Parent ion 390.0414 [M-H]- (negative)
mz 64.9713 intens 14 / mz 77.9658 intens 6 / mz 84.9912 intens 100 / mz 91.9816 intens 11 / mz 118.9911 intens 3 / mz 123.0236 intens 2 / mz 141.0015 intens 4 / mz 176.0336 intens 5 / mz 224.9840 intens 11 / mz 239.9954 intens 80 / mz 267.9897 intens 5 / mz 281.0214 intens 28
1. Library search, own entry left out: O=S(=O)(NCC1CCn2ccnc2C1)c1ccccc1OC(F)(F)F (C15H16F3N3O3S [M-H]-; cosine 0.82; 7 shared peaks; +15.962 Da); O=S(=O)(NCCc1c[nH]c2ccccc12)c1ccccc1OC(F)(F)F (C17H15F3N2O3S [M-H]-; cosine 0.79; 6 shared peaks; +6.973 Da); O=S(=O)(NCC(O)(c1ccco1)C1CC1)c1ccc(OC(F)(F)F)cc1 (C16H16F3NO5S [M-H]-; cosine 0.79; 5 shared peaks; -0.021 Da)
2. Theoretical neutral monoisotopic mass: 391.0483
3. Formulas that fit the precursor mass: C11H16F3N3O5S2 (+0.8 ppm), C13H12ClF2N5O5 (-2.1 ppm), C13H11ClN9O2P (+6.4 ppm), C13H15ClFN5O4S (-7.8 ppm); 191 CHNOPSFCl formulas within 10 ppm
4. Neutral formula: C11H16F3N3O5S2
5. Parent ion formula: C11H15F3N3O5S2-
6. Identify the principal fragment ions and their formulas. 281.0214 C9H8F3N2O3S-, 224.9840 C7H4F3O3S-, 141.0015 C6H5O2S-, 91.9816 CH2NO2S-, 84.9912 CF3O-, 77.9658 NO2S-, 64.9713 HO2S-
7. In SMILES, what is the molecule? FC(F)(F)Oc1ccccc1S(=O)(=O)NCCNS(=O)(=O)N(C)C
8. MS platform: Bruker timsTOF Pro 2
9. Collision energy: 40 eV
10. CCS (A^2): 175.2
